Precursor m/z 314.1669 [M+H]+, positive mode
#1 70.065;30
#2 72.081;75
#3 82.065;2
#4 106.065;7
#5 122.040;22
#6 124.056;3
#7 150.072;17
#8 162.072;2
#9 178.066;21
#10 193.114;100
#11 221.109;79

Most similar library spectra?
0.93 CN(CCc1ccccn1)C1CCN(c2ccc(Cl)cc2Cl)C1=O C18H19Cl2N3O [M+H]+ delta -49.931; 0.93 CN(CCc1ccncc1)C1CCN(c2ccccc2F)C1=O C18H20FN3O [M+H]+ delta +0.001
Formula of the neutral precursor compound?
C18H20FN3O
Parent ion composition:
C18H21FN3O+
Annotate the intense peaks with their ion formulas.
221.109 C12H14FN2O+, 193.114 C11H14FN2+, 178.066 C10H9FNO+, 150.072 C9H9FN+, 122.040 C7H5FN+, 106.065 C7H8N+, 72.081 C4H10N+, 70.065 C4H8N+
Substructure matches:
lactam; tertiary amine; benzene ring; pyridine; aryl fluoride
Write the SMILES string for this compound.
CN(CCc1ccccn1)C1CCN(c2ccccc2F)C1=O
Instrument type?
Bruker timsTOF Pro 2
Collision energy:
40 eV
Collision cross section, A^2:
171.2
